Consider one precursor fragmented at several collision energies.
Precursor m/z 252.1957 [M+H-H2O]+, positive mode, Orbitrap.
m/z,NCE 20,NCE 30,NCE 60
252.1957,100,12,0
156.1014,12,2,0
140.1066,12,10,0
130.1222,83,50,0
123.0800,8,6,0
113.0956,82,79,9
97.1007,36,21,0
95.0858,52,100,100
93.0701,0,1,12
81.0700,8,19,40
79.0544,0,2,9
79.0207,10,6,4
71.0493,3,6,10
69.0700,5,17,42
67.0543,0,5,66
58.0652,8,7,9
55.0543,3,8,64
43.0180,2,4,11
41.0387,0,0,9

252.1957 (C15H26NO2+) rules the low-energy spectrum, and 95.0858 (C7H11+) rules the high-energy one.
1. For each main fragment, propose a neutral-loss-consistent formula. 156.1014 C8H14NO2+; 140.1066 C8H14NO+; 130.1222 C7H16NO+; 113.0956 C7H13O+; 97.1007 C7H13+; 95.0858 C7H11+; 93.0701 C7H9+; 81.0700 C6H9+
2. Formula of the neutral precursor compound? C15H27NO3
3. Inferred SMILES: CC(NC(=O)CC1(O)CCCCC1)C1CCOCC1
